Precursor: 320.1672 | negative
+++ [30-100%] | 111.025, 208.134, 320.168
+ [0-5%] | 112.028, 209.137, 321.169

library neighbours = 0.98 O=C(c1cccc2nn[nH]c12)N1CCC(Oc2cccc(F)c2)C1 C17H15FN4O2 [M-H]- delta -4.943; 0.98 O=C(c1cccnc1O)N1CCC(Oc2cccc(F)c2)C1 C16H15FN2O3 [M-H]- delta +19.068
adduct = [M-H]-
candidate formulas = C18H24FNO3 (+1.4 ppm), C15H29Cl2N3 (+1.9 ppm), C14H23N7S (+2.8 ppm), C18H27NO2S (-5.5 ppm); 23 CHNOPSFCl formulas within 10 ppm
formula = C18H24FNO3
fragments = 208.134 C12H18NO2-, 111.025 C6H4FO-
name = 1-[3-(4-fluorophenoxy)propyl]-octahydro-1H-indole-2-carboxylic acid
smiles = O=C(O)C1CC2CCCCC2N1CCCOc1ccc(F)cc1
instrument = Bruker timsTOF Pro 2
collision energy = 20 eV
ccs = 177.8
